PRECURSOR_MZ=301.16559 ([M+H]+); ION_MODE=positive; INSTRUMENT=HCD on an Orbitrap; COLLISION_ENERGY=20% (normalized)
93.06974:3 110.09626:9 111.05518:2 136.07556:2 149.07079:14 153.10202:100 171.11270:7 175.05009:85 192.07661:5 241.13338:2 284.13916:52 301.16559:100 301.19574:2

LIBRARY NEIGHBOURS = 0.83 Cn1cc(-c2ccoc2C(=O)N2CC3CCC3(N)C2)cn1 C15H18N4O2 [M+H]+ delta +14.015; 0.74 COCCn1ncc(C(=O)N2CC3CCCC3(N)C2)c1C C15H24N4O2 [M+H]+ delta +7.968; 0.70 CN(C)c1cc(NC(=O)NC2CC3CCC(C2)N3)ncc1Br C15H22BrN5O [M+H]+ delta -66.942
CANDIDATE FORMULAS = C16H20N4O2 (-1.0 ppm), C11H23F3N4S (-4.1 ppm), C13H21FN4O3 (-4.8 ppm); 15 CHNOPSFCl formulas within 5 ppm
FORMULA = C16H20N4O2
FRAGMENTS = 284.13916 C16H18N3O2+, 175.05009 C9H7N2O2+, 153.10202 C8H13N2O+, 149.07079 C8H9N2O+, 110.09626 C7H12N+
GROUPS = amide, primary amine, pyrrolidine, furan, pyrazole
SMILES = Cn1cc(-c2ccoc2C(=O)N2CC3CCCC3(N)C2)cn1
